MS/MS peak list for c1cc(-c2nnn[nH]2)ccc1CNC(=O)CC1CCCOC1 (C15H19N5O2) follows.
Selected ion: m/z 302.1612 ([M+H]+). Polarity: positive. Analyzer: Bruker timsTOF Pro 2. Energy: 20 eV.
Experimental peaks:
mz:103.0549, int:85;
mz:127.0760, int:242, annotation:C7H11O2+;
mz:131.0611, int:468;
mz:144.1026, int:116, annotation:C7H14NO2+;
mz:159.0674, int:39, annotation:C8H7N4+;
mz:176.0939, int:48, annotation:C8H10N5+;
mz:259.1451, int:33;
mz:274.1560, int:1000;
mz:302.1619, int:461, annotation:C15H20N5O2+
